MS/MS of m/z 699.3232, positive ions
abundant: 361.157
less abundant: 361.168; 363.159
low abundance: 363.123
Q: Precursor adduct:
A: [2M+Na]+
Q: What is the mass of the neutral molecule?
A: 338.1664
Q: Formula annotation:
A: C17H26N2O3S
Q: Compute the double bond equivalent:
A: 6
Q: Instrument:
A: Bruker timsTOF Pro 2
Q: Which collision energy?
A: 20 eV
Q: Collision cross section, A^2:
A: 263.5
